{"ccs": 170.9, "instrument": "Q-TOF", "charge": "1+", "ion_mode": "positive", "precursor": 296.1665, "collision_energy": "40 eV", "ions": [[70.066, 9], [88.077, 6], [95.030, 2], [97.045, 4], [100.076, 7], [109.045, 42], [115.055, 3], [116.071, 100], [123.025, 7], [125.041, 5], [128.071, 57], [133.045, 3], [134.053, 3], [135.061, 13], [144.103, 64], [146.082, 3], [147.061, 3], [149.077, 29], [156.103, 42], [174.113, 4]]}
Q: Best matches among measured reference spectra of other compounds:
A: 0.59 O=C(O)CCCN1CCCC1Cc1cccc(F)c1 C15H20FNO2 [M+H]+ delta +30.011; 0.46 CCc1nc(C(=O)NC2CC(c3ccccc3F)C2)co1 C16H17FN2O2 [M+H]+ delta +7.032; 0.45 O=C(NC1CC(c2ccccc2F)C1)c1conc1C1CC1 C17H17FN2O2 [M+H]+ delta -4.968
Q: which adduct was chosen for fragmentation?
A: [M+H]+
Q: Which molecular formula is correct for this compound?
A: C16H22FNO3
Q: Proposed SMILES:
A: CCOC(=O)CN(C)C1CCOC(c2ccc(F)cc2)C1
